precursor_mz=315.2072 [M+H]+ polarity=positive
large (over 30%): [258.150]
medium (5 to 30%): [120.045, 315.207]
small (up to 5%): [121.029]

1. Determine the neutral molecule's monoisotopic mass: 314.1994
2. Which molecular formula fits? C19H26N2O2
3. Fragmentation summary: 258.150 C16H20NO2+, 120.045 C7H6NO+
4. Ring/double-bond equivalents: 8
5. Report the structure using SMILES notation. CC1(C)CCCC(C(=O)Nc2ccc(C(=O)NC3CC3)cc2)C1
6. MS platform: Bruker timsTOF Pro 2
7. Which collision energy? 20 eV
8. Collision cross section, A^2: 192.4
